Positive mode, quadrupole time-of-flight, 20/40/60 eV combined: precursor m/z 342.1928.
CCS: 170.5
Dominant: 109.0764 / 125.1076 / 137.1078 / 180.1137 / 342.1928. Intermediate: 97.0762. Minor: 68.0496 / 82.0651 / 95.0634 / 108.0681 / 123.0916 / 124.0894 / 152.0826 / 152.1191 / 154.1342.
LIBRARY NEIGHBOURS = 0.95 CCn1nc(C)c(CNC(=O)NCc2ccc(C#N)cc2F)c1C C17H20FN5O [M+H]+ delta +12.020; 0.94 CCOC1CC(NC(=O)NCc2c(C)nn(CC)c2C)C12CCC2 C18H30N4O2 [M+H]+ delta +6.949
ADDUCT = [M+H]+
NEUTRAL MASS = 341.1852
FORMULA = C18H23N5O2
FRAGMENTS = 137.1078 C8H13N2+, 125.1076 C7H13N2+, 109.0764 C6H9N2+
SMILES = CCn1nc(C)c(CNC(=O)NCCOc2ccc(C#N)cc2)c1C
